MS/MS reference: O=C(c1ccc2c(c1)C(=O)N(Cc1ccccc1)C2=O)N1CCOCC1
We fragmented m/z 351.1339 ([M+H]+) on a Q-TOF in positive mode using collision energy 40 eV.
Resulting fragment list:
91.055/0.05 103.019/0.09 158.024/0.14 180.082/0.04 208.076/0.38 236.071/0.06 264.067/1.00
